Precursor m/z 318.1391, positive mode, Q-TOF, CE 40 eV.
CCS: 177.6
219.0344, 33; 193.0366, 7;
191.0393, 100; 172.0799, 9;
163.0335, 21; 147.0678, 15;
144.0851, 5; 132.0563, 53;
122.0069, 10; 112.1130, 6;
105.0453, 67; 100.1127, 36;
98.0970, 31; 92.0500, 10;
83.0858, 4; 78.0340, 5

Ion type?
[M+H]+
Empirical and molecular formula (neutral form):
C15H19N5OS
Identify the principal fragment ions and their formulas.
219.0344 C9H7N4OS+, 191.0393 C8H7N4S+, 100.1127 C6H14N+
rdbe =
9
Please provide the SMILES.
CC1CCCCN1C(=O)CSc1n[nH]c(-c2ccccn2)n1
Record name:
1-(2-methylpiperidin-1-yl)-2-{[5-(pyridin-2-yl)-1H-1,2,4-triazol-3-yl]sulfanyl}ethan-1-one
